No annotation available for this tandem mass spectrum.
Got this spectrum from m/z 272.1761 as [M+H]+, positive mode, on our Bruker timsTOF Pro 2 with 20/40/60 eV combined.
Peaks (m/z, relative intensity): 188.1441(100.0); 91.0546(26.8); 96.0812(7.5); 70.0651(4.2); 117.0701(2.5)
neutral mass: 271.1685
precursor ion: C16H22N3O+
fragments: 188.1441 C13H18N+, 96.0812 C6H10N+, 91.0546 C7H7+, 70.0651 C4H8N+
diagnostic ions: 91.0546 = benzyl/tropylium
formula: C16H21N3O
rdbe: 8
groups: tertiary amine; benzene ring; piperidine
smiles: c1ccccc1CC1CCN(Cc2nnc(C)o2)CC1
name: 4-benzyl-1-[(5-methyl-1,3,4-oxadiazol-2-yl)methyl]piperidine
